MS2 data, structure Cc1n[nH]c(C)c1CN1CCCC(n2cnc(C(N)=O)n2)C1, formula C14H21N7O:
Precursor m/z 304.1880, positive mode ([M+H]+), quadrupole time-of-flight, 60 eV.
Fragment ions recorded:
strong (>30%): 84.0817 [C5H10N+] 109.0766 [C6H9N2+]
medium (5-30%): 68.0505 [C4H6N+]
Collision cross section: 171.2
